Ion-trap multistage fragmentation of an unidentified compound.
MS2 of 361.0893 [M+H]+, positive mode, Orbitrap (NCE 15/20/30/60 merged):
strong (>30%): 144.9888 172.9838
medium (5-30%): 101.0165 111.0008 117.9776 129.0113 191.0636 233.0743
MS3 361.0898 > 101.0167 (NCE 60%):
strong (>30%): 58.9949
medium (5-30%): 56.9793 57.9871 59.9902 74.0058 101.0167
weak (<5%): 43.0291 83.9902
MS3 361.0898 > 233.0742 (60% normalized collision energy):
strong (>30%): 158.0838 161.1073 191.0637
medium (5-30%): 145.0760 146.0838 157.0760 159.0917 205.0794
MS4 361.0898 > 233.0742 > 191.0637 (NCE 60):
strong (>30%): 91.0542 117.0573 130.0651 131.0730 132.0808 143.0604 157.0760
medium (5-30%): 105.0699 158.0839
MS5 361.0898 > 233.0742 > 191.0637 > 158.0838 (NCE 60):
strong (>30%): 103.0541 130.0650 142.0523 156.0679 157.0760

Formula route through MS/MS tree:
C15H17N6OS2+ -(C12H12N4OS)-> C3H5N2S+
Q: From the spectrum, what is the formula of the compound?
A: C15H16N6OS2
Q: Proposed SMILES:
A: Cc1cc(C)c(-n2nnnc2SCC(=O)Nc2nccs2)c(C)c1
